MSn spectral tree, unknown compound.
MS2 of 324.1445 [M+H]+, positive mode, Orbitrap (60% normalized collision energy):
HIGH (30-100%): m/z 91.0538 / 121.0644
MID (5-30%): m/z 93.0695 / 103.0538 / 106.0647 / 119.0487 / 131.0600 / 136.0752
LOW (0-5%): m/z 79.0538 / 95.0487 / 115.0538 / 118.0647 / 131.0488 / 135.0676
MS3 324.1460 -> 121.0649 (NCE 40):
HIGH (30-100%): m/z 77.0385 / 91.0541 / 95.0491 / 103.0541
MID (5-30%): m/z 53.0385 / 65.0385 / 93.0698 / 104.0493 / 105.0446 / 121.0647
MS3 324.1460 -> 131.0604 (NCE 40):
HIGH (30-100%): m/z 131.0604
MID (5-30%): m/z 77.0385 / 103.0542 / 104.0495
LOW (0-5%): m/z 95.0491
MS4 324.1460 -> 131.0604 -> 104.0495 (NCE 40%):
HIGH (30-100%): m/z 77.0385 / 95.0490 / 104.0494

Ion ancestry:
C17H18N5O2+ -(C9H9N5O)-> C8H9O+
{"formula": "C17H17N5O2", "class": "Phenylacetamides", "smiles": "O=C(NCCc1ccc(O)cc1)C(c1ccccc1)n1cnnn1"}
